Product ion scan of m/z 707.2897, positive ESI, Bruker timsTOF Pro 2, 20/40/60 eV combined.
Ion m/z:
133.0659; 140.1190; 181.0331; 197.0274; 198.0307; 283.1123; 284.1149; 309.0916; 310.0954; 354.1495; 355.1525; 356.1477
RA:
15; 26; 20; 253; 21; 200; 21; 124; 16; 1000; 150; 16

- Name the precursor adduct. [2M+H]+
- Top-ranked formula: C16H23N3O4S
- Proposed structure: CCNC(=O)N1CCC(NS(=O)(=O)c2ccc3c(c2)CCCO3)C1
